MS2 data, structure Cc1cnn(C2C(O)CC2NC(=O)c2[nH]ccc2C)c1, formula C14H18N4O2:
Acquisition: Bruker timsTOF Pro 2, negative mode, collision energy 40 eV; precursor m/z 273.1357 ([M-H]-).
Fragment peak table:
strong (>30%): 81.046 [C4H5N2-] 80.052 [C5H6N-]
medium (5-30%): 149.072 [C8H9N2O-] 148.087 [C8H10N3-] 123.056 [C6H7N2O-] 121.077 [C7H9N2-] 105.046 [C6H5N2-]
weak (<5%): 158.048 [C9H6N2O-] 147.080 94.066
